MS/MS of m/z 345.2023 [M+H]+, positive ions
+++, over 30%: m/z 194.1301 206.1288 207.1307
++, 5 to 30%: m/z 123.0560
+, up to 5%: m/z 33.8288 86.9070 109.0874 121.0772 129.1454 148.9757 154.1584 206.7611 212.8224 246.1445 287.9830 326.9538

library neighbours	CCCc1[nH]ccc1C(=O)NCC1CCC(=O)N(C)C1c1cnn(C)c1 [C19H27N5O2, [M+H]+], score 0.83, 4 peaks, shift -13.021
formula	C17H24N6O2
smiles	Cc1[nH]nc(C(=O)NCC2CCC(=O)N(C)C2c2cnn(C)c2)c1C
instrument	Bruker timsTOF Pro 2
collision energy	20 eV
ccs	211.7
